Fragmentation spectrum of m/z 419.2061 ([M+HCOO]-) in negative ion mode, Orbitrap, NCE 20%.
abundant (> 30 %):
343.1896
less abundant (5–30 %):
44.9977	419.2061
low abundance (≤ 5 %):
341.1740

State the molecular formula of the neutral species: C22H30O5. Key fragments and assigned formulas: 343.1896 C21H27O4-. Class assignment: Hydroxysteroids. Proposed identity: methylprednisolone. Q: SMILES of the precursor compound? CC1CC2C(C(O)CC3(C)C2CCC3(O)C(=O)CO)C2(C)C=CC(=O)C=C12.
